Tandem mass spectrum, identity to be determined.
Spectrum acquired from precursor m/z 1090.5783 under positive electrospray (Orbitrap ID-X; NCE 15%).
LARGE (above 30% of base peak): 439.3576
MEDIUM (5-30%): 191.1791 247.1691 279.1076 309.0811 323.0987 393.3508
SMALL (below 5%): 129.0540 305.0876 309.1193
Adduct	[M+NH4]+
Formula	C53H84O22
Smiles	CC1OC(OC2C(O)COC(OC3C(OC4CCC5(C)C(CCC6(C)C5CC=C5C7CC(C)(C)CCC7(C(=O)OC7OC(CO)C(O)C(O)C7O)CCC56C)C4(C)C)OC(C(=O)O)C(O)C3O)C2O)C(O)C(O)C1O
